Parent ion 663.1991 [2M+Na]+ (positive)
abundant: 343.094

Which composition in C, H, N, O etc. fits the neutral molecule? C15H17ClN4O2. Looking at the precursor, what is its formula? C30H34Cl2N8NaO4+. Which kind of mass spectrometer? Bruker timsTOF Pro 2. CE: 20/40/60 eV combined. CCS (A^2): 224.3.
